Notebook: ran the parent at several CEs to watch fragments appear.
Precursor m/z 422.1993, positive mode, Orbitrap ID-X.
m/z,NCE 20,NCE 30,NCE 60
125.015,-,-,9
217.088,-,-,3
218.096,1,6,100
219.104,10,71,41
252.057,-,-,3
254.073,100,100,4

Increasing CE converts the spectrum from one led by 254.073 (C16H13ClN+) to one led by 218.096 (C16H12N+).
{"adduct": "[M+H]+", "fragments": "254.073 C16H13ClN+, 219.104 C16H13N+, 218.096 C16H12N+", "formula": "C25H28ClN3O", "smiles": "O=C(NC1CC1)C1CCN(Cc2cc3ccccc3n2Cc2cccc(Cl)c2)CC1", "name": "1-({1-[(3-CHLOROPHENYL)METHYL]-1H-INDOL-2-YL}METHYL)-N-CYCLOPROPYLPIPERIDINE-4-CARBOXAMIDE"}
